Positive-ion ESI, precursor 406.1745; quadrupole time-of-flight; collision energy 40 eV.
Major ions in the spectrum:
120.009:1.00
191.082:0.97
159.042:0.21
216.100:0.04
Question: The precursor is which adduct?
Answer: [M+H]+
Question: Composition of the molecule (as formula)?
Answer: C21H22F3N3O2
Question: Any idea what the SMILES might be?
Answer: C1CCCN1C(=O)c1cc(C(=O)N(Cc2ccc(C(F)(F)F)cc2)C2CC2)c[nH]1
